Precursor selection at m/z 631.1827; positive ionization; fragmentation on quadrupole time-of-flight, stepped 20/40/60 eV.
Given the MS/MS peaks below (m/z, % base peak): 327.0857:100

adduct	[2M+Na]+
neutral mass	304.0960
formula	C17H12N4O2
rdbe	14
